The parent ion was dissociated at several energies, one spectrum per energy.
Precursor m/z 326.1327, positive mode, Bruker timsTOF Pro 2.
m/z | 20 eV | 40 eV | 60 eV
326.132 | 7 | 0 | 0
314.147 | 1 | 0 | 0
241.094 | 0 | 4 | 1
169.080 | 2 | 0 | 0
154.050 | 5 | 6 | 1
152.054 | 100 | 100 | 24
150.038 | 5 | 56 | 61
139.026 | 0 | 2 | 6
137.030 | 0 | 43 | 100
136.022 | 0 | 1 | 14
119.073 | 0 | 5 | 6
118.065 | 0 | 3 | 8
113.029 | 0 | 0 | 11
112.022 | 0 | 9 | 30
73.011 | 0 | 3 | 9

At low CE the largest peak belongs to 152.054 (C8H10NS+); by high CE, 137.030 (C7H7NS+) is largest.
Q: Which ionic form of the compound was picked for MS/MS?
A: [M+H]+
Q: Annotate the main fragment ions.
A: 152.054 C8H10NS+; 150.038 C8H8NS+; 137.030 C7H7NS+; 136.022 C7H6NS+; 113.029 C5H7NS+; 112.022 C5H6NS+
Q: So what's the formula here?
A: C18H19N3OS
Q: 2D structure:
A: Cc1cnc(C(NC(=O)CCc2ccc(C#N)cc2)C2CC2)s1
Q: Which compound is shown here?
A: 3-(4-cyanophenyl)-N-[cyclopropyl(5-methyl-1,3-thiazol-2-yl)methyl]propanamide
